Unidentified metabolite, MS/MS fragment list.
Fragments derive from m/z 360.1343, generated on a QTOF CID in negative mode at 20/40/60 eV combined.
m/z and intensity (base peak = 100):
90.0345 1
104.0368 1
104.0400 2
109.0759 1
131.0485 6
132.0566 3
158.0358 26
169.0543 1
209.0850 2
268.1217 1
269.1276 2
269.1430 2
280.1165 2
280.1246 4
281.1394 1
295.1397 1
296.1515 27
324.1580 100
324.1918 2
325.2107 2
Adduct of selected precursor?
[M+Cl]-
Theoretical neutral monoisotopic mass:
325.1651
Give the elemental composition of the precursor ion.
C16H19ClN7O-
Which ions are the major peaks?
324.1580 C16H18N7O-
Formula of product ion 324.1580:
C16H18N7O-
Which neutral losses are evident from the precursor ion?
ClH (hydrogen chloride) to 324.1580
Which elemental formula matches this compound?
C16H19N7O
Sum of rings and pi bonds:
11
Substructure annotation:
amide; benzene ring; pyrazole
Propose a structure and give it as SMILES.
CCn1cc(C(=O)Nc2cccc(-n3cnnn3)c2)c(C(C)C)n1
